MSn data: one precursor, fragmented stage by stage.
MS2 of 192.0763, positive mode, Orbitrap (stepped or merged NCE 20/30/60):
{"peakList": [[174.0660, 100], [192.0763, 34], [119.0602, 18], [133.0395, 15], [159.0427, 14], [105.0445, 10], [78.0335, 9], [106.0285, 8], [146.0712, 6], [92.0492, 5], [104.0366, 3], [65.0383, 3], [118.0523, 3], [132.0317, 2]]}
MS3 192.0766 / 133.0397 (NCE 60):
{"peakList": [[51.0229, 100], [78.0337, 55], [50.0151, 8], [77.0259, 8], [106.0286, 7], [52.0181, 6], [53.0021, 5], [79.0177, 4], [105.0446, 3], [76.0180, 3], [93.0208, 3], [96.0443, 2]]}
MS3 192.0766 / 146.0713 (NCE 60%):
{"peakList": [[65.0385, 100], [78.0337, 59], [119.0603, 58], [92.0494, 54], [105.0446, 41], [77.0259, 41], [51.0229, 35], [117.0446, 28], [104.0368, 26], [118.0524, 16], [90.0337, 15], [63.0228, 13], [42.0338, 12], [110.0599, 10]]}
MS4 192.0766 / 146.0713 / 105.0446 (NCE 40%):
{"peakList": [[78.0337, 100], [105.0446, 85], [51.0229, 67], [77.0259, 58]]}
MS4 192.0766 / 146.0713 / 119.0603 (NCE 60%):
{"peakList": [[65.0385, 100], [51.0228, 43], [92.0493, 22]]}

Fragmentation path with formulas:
C9H10N3O2+, minus C2H5NO gives C7H5N2O+
C9H10N3O2+, minus CH2O2 gives C8H8N3+, minus C2H3N gives C6H5N2+
C9H10N3O2+, minus CH2O2 gives C8H8N3+, minus CHN gives C7H7N2+
adduct	[M+H]+
formula	C9H9N3O2
smiles	Cn1cc(-c2c[nH]cc2C(=O)O)cn1
